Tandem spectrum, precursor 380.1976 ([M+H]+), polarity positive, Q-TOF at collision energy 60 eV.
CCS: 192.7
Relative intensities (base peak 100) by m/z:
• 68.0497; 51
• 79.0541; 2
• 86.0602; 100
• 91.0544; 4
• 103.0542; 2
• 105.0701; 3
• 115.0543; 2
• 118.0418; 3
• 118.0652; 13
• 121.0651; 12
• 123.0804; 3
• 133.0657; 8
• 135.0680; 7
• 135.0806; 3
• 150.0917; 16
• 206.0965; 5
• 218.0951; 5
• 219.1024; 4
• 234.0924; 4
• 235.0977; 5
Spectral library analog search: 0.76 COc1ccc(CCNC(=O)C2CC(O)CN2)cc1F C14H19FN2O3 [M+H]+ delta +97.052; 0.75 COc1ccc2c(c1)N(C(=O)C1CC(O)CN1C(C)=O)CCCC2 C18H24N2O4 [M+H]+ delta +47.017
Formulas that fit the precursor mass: C22H25N3O3 (+1.9 ppm), C21H30ClNO3 (-2.9 ppm), C10H25F4N9S (+3.6 ppm), C19H35Cl2NS (+9.5 ppm); 58 CHNOPSFCl formulas within 10 ppm
Which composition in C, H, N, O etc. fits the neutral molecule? C22H25N3O3
Give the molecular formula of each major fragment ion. 218.0951 C16H12N+, 206.0965 C15H12N+, 150.0917 C9H12NO+, 133.0657 C9H9O+, 121.0651 C8H9O+, 118.0652 C8H8N+, 86.0602 C4H8NO+, 68.0497 C4H6N+
Which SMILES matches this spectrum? C1NC(C(=O)NCC(c2ccc(OC)cc2)c2c[nH]c3ccccc23)CC1O
Proposed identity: 4-hydroxy-N-[2-(1H-indol-3-yl)-2-(4-methoxyphenyl)ethyl]pyrrolidine-2-carboxamide
